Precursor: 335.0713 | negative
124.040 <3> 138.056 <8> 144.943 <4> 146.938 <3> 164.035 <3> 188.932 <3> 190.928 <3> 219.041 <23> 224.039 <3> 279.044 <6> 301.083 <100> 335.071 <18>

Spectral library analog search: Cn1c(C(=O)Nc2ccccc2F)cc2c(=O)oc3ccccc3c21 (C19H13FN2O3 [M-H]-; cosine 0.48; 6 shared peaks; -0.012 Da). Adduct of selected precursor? [M-H]-. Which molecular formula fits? C15H16N2O5S. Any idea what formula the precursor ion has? C15H15N2O5S-. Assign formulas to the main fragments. 301.083 C15H13N2O5-; 219.041 C10H7N2O4-; 138.056 C7H8NO2-. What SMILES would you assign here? CC1SC(C)C(=O)N(CC(=O)Nc2ccc3c(c2)OCO3)C1=O. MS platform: Orbitrap ID-X. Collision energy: 20% (normalized).
